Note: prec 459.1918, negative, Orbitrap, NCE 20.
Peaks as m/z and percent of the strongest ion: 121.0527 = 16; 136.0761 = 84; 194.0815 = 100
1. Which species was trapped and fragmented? [M+HCOO]-
2. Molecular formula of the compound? C26H26N2O3
3. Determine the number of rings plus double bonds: 15
4. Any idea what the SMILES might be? COc1ccc(OCC(=O)N(C)C(c2ccc(C)cc2)c2c[nH]c3ccccc23)cc1
